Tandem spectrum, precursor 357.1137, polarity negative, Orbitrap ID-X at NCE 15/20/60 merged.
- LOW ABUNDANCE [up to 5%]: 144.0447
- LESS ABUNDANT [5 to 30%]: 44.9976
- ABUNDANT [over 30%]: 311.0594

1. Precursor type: [M+Cl]-
2. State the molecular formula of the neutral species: C18H18N4O2
3. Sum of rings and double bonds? 12
4. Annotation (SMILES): c1cnc(-c2cccnc2)n1CCNC(=O)c1ccc(OC)cc1
